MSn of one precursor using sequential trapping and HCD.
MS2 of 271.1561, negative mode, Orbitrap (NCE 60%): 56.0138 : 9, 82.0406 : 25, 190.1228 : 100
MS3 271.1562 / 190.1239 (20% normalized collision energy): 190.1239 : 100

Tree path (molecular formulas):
C15H19N4O-, minus C3H3N3 gives C12H16NO-
Adduct: [M-H]-
Formula: C15H20N4O
Smiles: CN(Cc1ncn[nH]1)C(=O)c1ccccc1C(C)(C)C
